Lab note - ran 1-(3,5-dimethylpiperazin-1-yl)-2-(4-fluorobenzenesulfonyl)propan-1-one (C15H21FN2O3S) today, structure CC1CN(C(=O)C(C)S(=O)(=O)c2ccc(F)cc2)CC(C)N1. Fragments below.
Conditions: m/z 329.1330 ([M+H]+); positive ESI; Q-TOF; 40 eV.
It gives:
#MZ,relative abundance
84.081,0.20
95.030,0.55
98.097,0.20
99.093,0.39
112.076,0.83
113.084,1.00
115.124,0.45
123.061,0.32
127.100,0.26
128.107,0.19
142.997,0.27
158.992,0.71
CCS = 169.9
